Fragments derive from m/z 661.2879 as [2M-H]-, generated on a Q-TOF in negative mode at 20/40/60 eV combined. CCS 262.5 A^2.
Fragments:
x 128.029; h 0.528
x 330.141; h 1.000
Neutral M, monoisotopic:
331.1467
Neutral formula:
C16H21N5OS
Which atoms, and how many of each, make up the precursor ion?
C32H41N10O2S2-
Annotate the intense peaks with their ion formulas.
330.141 C16H20N5OS-; 128.029 C4H6N3S-
SMILES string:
CCc1nnc(NC(=O)NC2CCN(C)C2c2ccccc2)s1
